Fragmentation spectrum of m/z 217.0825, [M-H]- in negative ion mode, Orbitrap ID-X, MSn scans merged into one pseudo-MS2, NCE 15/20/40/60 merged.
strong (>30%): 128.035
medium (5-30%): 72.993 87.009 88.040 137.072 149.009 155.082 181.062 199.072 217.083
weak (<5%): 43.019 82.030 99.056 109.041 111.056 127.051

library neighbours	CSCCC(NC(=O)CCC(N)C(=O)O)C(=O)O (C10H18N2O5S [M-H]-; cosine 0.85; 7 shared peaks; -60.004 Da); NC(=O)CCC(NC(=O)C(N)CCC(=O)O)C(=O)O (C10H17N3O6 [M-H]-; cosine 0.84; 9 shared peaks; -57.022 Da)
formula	C8H14N2O5
smiles	O=C(O)C(C)NC(=O)CCC(N)C(=O)O
name	Gamma-Glutamylalanine
